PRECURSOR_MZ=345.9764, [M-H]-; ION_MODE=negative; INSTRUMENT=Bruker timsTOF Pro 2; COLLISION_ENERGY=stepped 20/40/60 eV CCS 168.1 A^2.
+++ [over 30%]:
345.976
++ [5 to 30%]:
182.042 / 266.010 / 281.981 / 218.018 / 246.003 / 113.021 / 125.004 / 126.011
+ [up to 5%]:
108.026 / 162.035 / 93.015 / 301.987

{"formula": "C13H8ClF2NO4S", "fragments": "266.010 C12H6F2NO2S-, 246.003 C12H5FNO2S-, 126.011 C6H5ClN-, 113.021 C6H3F2-", "smiles": "O=C(O)c1cc(NS(=O)(=O)c2ccc(F)cc2F)ccc1Cl", "name": "2-chloro-5-(2,4-difluorobenzenesulfonamido)benzoic acid"}
